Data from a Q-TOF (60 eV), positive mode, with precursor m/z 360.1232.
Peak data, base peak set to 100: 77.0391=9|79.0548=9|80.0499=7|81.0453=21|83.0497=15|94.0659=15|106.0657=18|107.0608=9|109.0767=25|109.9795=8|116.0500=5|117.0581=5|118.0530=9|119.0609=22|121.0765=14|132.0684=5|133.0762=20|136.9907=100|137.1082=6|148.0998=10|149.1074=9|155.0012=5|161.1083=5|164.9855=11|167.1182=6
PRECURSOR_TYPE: [M+H]+. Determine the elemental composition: C17H18ClN5O2. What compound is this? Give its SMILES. CCn1cc(C2OCCC2CNC(=O)c2ncc(C#N)cc2Cl)cn1.
